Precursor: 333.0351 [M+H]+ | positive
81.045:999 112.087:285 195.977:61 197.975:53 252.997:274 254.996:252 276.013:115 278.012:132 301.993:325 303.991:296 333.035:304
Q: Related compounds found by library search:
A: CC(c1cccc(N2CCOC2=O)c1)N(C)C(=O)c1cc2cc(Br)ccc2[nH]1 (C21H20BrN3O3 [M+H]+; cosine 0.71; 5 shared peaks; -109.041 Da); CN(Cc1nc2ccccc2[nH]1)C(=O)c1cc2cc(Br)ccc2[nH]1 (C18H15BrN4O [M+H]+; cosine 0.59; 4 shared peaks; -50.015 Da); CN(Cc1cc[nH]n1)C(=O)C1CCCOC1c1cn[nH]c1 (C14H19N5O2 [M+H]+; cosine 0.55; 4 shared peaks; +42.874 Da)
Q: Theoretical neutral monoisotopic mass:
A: 332.0273
Q: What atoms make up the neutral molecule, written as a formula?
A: C14H13BrN4O
Q: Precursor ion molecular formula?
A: C14H14BrN4O+
Q: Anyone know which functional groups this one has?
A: amide, benzene ring, indole, imidazole, aryl bromide
Q: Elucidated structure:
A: CN(Cc1c[nH]cn1)C(=O)c1cc2cc(Br)ccc2[nH]1
Q: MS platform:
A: Bruker timsTOF Pro 2
Q: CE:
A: 20 eV
Q: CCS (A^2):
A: 175.8
